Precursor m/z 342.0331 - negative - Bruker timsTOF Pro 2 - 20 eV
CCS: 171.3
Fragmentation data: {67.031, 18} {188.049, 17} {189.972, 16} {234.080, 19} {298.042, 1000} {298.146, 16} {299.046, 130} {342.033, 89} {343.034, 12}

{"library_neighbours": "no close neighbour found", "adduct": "[M-H]-", "formula": "C13H14ClN3O4S", "neutral_losses": "CO2 (carbon dioxide) to 298.042", "smiles": "O=C(O)c1cc(Cl)cc(S(=O)(=O)NCCCn2cccn2)c1", "name": "3-chloro-5-{[3-(1H-pyrazol-1-yl)propyl]sulfamoyl}benzoic acid"}
